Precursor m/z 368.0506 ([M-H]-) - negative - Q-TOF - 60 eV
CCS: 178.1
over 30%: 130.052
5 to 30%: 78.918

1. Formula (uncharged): C16H20BrNO4
2. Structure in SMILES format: O=C(O)C1CN(C(=O)CCCCc2ccc(Br)cc2)CCO1
